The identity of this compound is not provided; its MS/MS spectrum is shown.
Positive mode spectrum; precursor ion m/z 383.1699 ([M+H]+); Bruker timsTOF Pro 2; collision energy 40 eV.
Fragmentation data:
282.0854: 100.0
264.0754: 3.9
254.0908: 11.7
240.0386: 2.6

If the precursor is [M+H]+, then M = 383.1699 - 1.0073 = 382.1626 Da.
Accurate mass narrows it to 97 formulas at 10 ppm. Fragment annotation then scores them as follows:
C13H19FN10O3 +0.2 ppm, 100%
C18H21F3N4O2 +2.5 ppm, 100%
C16H18N10O2 +3.1 ppm, 100%
C20H22N4O4 -3.9 ppm, 100%
Fragment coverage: C18H21F3N4O2 equals C16H18N10O2. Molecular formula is C18H21F3N4O2 (+2.5 ppm, RDBE 9).
Fragment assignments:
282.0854 C13H11F3N3O+, loss of C5H11NO
264.0754 C13H9F3N3+, loss of C5H13NO2
254.0908 C12H11F3N3+, loss of C6H11NO2
Solution: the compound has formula C18H21F3N4O2 and SMILES OC1CCN(C(=O)c2cnn(-c3ccc(C(F)(F)F)cn3)c2C(C)C)CC1.
